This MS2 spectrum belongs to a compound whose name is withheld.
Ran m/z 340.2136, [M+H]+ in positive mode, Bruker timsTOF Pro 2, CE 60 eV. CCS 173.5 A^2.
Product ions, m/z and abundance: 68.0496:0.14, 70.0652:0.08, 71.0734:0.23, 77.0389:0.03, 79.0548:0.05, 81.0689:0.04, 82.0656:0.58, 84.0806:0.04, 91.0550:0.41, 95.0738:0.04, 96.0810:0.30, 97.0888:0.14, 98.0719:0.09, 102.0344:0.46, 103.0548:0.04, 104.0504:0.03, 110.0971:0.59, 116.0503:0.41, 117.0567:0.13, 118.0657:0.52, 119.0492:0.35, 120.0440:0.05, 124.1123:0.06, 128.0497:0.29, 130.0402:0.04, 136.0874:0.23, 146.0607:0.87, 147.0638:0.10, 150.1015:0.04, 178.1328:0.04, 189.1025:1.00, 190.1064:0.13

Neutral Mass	339.2059
Precursor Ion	C19H26N5O+
Fragments	189.1025 C11H13N2O+; 146.0607 C9H8NO+; 118.0657 C8H8N+; 110.0971 C7H12N+; 82.0656 C5H8N+
Formula	C19H25N5O
Rdbe	10
Groups	tertiary amine; nitrile; benzene ring; piperidine
Smiles	Cc1nc(C)n(CC2CCCN(CCOc3ccc(C#N)cc3)C2)n1
